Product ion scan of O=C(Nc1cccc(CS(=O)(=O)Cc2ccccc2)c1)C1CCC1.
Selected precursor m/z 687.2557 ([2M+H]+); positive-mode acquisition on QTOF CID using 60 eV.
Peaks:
91.0544 (7, C7H7+), 91.0573 (9), 160.0781 (4), 188.1081 (100, C12H14NO+), 196.1107 (7), 196.1149 (6), 197.1200 (3), 224.1079 (4), 248.0738 (3, C13H14NO2S+), 308.1101 (3)
